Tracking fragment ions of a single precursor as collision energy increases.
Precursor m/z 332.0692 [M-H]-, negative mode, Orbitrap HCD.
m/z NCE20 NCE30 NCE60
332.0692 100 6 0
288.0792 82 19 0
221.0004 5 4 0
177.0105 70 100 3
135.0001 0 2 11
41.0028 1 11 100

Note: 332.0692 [C17H15ClNO4-] is the top peak at low CE, replaced by 41.0028 [C2HO-] once the energy is high.
Formula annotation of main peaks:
288.0792 C16H15ClNO2-, 177.0105 C10H6ClO-, 41.0028 C2HO-
Neutral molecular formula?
C17H16ClNO4
In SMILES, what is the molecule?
O=C(O)C1CCCN(C(=O)c2ccc(-c3ccccc3Cl)o2)C1
